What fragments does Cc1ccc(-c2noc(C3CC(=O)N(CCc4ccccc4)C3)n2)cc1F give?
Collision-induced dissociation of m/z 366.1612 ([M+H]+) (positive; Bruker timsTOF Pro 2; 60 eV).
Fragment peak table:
77.039	19	C6H5+
79.055	20	C6H7+
91.054	4	C7H7+
103.055	23	C8H7+
105.070	100	C8H9+
109.045	2	C7H6F+
115.055	2	C9H7+
117.070	3	C9H9+
